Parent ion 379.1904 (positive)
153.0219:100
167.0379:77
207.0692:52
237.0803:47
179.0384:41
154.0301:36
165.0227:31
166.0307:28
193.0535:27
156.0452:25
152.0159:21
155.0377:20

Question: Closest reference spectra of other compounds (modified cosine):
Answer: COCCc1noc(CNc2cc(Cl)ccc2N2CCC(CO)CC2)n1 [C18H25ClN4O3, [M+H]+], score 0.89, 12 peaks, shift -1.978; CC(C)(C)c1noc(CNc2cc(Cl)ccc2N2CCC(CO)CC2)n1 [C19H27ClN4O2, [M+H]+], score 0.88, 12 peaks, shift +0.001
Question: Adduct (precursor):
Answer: [M+H]+
Question: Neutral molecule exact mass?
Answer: 378.1823
Question: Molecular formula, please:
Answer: C19H27ClN4O2
Question: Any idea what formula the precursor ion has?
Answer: C19H28ClN4O2+
Question: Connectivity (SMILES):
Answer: c1(CNc2cc(Cl)ccc2N2CCC(CO)CC2)nc(CC(C)C)no1
Question: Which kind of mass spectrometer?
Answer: Bruker timsTOF Pro 2
Question: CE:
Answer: 60 eV
Question: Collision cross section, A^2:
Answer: 189.4
